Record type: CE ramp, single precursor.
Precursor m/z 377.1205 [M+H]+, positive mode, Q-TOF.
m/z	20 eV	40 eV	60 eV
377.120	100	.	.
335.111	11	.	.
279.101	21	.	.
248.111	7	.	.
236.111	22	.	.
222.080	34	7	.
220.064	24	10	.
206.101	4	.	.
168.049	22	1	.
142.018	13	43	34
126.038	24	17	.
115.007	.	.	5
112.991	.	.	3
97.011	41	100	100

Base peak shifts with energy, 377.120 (C18H22ClN4OS+) first, then 97.011 (C5H5S+) at the top of the ramp.
From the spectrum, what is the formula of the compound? C18H21ClN4OS. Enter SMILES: CC(=O)N(Cc1ccsc1)C1CC12CCN(c1ncc(Cl)cn1)CC2.
